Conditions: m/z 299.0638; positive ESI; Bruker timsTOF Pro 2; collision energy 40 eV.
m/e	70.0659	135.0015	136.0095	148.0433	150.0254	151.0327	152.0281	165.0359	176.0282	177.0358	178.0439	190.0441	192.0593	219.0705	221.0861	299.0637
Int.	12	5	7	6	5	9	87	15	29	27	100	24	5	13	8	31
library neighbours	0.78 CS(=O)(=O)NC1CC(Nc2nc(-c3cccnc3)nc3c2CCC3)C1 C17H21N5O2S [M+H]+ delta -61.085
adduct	[M+H]+
formula	C11H14N4O2S2
groups	sulfonamide, pyrrolidine, thiophene, pyrimidine
smiles	n1cnc(NC2CCN(S(C)(=O)=O)C2)c2ccsc12
name	1-methanesulfonyl-N-{thieno[2,3-d]pyrimidin-4-yl}pyrrolidin-3-amine
